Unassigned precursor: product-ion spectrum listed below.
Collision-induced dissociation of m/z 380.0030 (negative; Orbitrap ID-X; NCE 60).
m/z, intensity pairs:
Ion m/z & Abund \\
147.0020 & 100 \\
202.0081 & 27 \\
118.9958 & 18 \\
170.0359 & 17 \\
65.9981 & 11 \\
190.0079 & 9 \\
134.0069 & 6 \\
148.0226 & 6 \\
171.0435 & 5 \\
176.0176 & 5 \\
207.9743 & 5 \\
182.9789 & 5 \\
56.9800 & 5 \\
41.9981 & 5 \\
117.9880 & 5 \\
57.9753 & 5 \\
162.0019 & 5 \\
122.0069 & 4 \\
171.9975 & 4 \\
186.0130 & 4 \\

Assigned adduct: [M-H]-. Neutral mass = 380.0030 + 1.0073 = 381.0103 Da.
Within 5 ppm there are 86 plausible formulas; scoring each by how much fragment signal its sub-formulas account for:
C15H13ClN3O3PS -0.3 ppm, 96%
C11H12FN3O7S2 +0.5 ppm, 96%
C16H13Cl2N3O2S -0.7 ppm, 96%
C14H9ClFN5O3S +1.1 ppm, 96%
Coverage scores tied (C16H13Cl2N3O2S, C11H12FN3O7S2); formula set to C16H13Cl2N3O2S (-0.7 ppm, RDBE 11).
Product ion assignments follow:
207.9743 C8H3ClN3S-, loss of C8H9ClO2
202.0081 C9H4N3OS-, loss of C7H8Cl2O
190.0079 C8H4N3OS-, loss of C8H8Cl2O
182.9789 C7H4ClN2S-, loss of C9H8ClNO2
162.0019 C8H4NOS-, loss of C8H8Cl2N2O
147.0020 C7H3N2S-, loss of C9H9Cl2NO2
134.0069 C7H4NS-, loss of C9H8Cl2N2O2
65.9981 C3NO-, loss of C13H12Cl2N2OS
41.9981 CNO-, loss of C15H12Cl2N2OS; cyanate
Fragment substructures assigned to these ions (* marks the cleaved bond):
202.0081 *CNC(=O)c1cn[nH]c1-c1ccc(*)s1
190.0079 *NC(=O)c1cn[nH]c1-c1ccc(*)s1
182.9789 *c1cn[nH]c1-c1ccc(Cl)s1
147.0020 *c1ccc(-c2[nH]ncc2*)s1
Compound: O=C(NCC(O)c1cccc(Cl)c1)c1cn[nH]c1-c1ccc(Cl)s1; Formula: C16H13Cl2N3O2S
